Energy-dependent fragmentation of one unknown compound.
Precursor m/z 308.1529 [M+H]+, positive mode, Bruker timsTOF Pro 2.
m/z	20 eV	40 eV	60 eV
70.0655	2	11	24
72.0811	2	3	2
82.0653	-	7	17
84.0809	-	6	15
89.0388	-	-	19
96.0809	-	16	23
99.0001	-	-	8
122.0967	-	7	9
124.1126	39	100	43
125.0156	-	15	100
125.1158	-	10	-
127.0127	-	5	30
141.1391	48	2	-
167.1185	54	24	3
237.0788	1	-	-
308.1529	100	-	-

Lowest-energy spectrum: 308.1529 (C16H23ClN3O+) on top. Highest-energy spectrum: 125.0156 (C7H6Cl+) on top.
Deduce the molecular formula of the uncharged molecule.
C16H22ClN3O
Propose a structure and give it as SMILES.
C1CN(C2CC2)CCC1NC(=O)NCc1ccccc1Cl
